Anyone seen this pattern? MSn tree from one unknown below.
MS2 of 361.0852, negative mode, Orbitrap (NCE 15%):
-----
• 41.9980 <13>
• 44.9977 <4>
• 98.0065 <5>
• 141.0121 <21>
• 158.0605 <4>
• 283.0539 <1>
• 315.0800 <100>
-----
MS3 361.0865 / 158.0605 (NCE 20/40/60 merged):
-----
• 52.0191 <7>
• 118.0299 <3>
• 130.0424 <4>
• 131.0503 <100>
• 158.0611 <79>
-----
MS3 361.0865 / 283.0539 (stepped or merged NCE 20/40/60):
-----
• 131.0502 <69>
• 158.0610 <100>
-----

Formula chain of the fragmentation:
C17H17N2O5S-, minus C7H9NO4S gives C10H8NO-
C17H17N2O5S-, minus C2H6O3 gives C15H11N2O2S-
Ion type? [M+HCOO]-. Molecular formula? C16H16N2O3S. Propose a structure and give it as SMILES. COC(CNC(=O)Nc1cccs1)c1cc2ccccc2o1.
